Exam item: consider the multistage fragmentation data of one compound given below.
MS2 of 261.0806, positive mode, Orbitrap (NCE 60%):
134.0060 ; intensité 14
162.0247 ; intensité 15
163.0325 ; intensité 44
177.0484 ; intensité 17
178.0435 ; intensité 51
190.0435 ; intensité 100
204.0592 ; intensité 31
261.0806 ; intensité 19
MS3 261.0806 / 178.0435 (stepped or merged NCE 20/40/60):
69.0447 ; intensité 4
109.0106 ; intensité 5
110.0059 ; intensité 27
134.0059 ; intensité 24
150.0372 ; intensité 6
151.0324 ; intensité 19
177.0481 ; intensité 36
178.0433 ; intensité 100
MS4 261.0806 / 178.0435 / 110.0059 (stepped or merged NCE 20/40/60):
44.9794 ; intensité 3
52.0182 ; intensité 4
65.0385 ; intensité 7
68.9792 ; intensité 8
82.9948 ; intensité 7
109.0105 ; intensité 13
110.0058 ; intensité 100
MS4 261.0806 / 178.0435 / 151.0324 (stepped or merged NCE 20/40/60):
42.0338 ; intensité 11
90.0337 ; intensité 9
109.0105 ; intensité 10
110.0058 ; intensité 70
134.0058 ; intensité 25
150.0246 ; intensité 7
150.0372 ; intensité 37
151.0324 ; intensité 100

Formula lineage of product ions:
C12H13N4OS+, minus C4H5NO gives C8H8N3S+, minus CHN gives C7H7N2S+
Precursor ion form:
[M+H]+
Molecular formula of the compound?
C12H12N4OS
Canonical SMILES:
O=C1CN(c2cc(-c3cccs3)ncn2)CCN1
